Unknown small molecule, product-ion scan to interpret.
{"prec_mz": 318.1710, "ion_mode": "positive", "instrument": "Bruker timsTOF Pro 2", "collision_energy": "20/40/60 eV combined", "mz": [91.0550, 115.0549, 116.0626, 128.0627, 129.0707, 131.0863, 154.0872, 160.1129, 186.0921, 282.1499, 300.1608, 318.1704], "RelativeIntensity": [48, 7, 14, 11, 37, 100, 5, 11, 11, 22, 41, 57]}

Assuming [M+H]+, subtracting the adduct gives 318.1710 - 1.0073 = 317.1637 Da for the neutral.
Note: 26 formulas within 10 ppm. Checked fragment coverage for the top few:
C9H25FN5O4P +2.9 ppm, 91%
C18H23NO4 +3.2 ppm, 93%
C16H20FN5O -4.6 ppm, 85%
Fragment-based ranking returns C18H23NO4; error = +3.2 ppm, RDBE = 8.
Consistent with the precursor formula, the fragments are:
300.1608 C18H22NO3+, loss of water (H2O)
282.1499 C18H20NO2+, loss of two waters (H4O2)
160.1129 C11H14N+, loss of C7H10O4
131.0863 C10H11+, loss of C8H13NO4
129.0707 C10H9+, loss of C8H15NO4
116.0626 C9H8+, loss of C9H16NO4
91.0550 C7H7+, loss of C11H17NO4; benzyl/tropylium
Bond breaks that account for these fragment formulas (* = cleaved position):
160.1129 *N(C)CC1CCc2ccccc21
131.0863 *CC1CCc2ccccc21
129.0707 *CC1CCc2ccccc21
116.0626 *C1CCc2ccccc21
Identified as CN(CC1CCc2ccccc21)C(=O)C1=CC(O)C(O)C(O)C1 (molecular formula C18H23NO4).
Some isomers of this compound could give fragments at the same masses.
